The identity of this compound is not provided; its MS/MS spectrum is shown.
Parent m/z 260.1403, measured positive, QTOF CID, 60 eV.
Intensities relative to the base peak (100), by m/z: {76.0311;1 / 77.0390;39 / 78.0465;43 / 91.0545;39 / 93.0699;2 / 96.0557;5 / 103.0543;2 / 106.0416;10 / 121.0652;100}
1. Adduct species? [M+H]+
2. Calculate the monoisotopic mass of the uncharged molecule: 259.1321
3. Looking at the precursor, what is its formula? C14H18N3O2+
4. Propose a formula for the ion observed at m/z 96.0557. C4H6N3+
5. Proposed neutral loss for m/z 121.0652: C6H9N3O
6. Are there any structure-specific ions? 121.0652 = methoxybenzyl; 91.0545 = benzyl/tropylium; 77.0390 = phenyl
7. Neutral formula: C14H17N3O2
8. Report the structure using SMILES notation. COc1ccc(CCC(=O)Nc2cnn(C)c2)cc1
